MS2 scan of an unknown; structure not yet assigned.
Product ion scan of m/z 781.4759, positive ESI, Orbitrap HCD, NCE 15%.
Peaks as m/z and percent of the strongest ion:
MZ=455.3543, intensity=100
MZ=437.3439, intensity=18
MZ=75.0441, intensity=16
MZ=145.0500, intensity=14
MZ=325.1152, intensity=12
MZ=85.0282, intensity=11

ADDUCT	[M+H]+
FORMULA	C42H68O13
SMILES	C1(O)C(OC2C(O)C(C)OC(OC3CCC4(C)C(CCC5(C)C4C=CC46OCC7(CCC(C)(C)CC74)C(O)CC56C)C3(C)CO)C2O)OC(CO)C(O)C1O
REPORTED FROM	Bupleurum falcatum, Bupleurum chinense and others
